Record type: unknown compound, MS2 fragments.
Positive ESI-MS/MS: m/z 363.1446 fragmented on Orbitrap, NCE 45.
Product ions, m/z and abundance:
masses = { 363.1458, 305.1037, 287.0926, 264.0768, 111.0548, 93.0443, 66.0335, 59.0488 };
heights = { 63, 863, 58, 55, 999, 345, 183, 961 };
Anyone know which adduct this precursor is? [M]+
What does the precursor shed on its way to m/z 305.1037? C3H6O
State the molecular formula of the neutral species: C20H19N4O3+
Groups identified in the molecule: ketone, methoxy, benzene ring, imidazole
Inferred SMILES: c1cnc(C[n+]2c3c(n(CCOC)c2C)C(=O)c2ccccc2C3=O)cn1
Chemical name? Sepantronium
